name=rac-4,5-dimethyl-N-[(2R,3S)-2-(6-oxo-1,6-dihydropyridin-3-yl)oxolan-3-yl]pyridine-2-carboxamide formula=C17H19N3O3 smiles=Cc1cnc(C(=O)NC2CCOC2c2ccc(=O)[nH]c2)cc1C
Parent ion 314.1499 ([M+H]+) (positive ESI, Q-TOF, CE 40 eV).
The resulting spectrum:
106.066 <100.0> <C7H8N+>
134.061 <13.0> <C8H8NO+>
108.045 <8.6> <C6H6NO+>
79.055 <8.0>
146.061 <7.6> <C9H8NO+>
136.040 <7.2> <C7H6NO2+>
77.039 <6.7> <C6H5+>
118.066 <4.9> <C8H8N+>
128.050 <4.4> <C9H6N+>
124.076 <3.2> <C7H10NO+>
163.087 <3.1> <C9H11N2O+>
91.055 <2.5> <C7H7+>
136.076 <2.5> <C8H10NO+>
